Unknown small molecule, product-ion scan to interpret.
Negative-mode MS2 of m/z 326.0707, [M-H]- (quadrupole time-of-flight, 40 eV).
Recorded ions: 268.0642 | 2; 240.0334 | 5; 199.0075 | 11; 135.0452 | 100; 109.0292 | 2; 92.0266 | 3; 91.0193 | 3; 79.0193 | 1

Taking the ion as [M-H]-, the neutral mass is 326.0707 + 1.0073 = 327.0780 Da.
Formula: C14H17NO6S, +1.0 ppm, RDBE 7 (one of 72 candidates at 10 ppm).
Here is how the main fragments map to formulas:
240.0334 C10H10NO4S-, loss of C4H6O2
199.0075 C8H7O4S-, loss of C6H9NO2
135.0452 C8H7O2-, loss of C6H9NO4S
91.0193 C6H3O-, loss of C8H13NO5S
Suggested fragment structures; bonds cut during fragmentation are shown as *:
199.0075 *S(=O)(=O)c1cccc2c1OCCO2
135.0452 *c1cccc2c1OCCO2
Which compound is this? 2-(N-cyclobutyl-2,3-dihydro-1,4-benzodioxine-5-sulfonamido)acetic acid, C14H17NO6S, SMILES O=C(O)CN(C1CCC1)S(=O)(=O)c1cccc2c1OCCO2.
